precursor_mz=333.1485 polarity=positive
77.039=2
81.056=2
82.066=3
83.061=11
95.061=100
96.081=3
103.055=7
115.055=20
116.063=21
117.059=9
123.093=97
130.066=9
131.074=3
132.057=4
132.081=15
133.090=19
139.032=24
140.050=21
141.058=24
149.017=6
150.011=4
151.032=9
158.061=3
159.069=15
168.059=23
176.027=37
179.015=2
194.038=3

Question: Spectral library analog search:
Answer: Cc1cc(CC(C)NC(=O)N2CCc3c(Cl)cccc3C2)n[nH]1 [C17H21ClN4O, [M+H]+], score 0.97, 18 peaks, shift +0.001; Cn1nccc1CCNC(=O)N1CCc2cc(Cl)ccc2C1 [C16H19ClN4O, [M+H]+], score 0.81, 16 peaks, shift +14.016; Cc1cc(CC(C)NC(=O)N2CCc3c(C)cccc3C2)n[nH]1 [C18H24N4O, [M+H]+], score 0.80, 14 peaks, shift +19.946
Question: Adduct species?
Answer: [M+H]+
Question: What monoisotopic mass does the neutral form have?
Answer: 332.1404
Question: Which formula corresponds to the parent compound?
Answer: C17H21ClN4O
Question: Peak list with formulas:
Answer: 176.027 C10H7ClN+, 141.058 C10H7N+, 139.032 C8H8Cl+, 123.093 C7H11N2+, 95.061 C5H7N2+
Question: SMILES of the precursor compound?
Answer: Cc1cc(CC(C)NC(=O)N2CCc3ccc(Cl)cc3C2)n[nH]1
Question: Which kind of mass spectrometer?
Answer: Bruker timsTOF Pro 2
Question: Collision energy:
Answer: 60 eV
Question: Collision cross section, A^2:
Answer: 184.5
